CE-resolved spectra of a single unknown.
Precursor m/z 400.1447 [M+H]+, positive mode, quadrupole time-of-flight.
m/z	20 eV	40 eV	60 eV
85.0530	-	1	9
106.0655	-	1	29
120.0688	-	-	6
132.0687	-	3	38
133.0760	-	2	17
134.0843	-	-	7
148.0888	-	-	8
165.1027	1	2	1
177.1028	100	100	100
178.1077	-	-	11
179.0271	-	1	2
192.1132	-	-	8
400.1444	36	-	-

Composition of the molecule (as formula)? C19H21N5O3S. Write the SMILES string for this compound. O=C(CCc1nc(-c2ccsc2)no1)NCc1ccc(N2CCOCC2)nc1.
